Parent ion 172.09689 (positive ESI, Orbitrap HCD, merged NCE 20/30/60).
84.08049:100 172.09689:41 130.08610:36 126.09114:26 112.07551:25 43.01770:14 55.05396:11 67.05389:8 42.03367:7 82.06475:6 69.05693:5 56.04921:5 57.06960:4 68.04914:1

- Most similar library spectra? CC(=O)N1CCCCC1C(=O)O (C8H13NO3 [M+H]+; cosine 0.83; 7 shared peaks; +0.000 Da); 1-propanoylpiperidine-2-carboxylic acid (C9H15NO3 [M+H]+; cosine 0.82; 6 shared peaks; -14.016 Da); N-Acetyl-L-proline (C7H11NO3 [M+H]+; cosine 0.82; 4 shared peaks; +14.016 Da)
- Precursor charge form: [M+H]+
- Anyone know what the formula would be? C8H13NO3
- Telltale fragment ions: 57.06960 = butyl cation
- Moieties: carboxylic acid, amide, pyrrolidine
- Please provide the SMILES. CC(=O)N1CCC(C)(C(=O)O)C1
- Name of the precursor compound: 1-acetyl-3-methylpyrrolidine-3-carboxylic acid
